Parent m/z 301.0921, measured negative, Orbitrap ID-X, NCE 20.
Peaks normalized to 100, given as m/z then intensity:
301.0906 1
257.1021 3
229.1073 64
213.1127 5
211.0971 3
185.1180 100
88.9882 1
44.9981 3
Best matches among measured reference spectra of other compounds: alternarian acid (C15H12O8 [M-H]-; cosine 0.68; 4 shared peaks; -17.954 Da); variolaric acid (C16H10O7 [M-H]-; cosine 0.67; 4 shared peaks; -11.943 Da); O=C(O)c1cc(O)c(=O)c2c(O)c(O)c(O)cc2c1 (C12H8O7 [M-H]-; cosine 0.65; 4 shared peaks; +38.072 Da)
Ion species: [M-H]-
Possible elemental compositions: C15H15FN4S (-2.5 ppm), C12H21F3OS2 (+2.6 ppm), C13H18O8 (-2.6 ppm), C9H14F4N4O3 (-2.7 ppm); 24 CHNOPSFCl formulas within 5 ppm
Molecular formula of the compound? C13H18O8
Predicted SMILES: C(=C)(C(=O)O)C(CCCCCCOC(=O)C(=O)O)C(=O)O
